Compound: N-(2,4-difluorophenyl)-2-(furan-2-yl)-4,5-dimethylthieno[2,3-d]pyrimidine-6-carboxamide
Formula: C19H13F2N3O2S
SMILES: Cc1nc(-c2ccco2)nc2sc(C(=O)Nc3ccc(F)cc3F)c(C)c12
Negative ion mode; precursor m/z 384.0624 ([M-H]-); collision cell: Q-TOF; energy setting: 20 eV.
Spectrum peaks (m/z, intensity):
384.0622  66 C19H12F2N3O2S-
364.0562  100 C19H11FN3O2S-
229.0438  99 C12H9N2OS-
154.0110  3 C7H2F2NO-
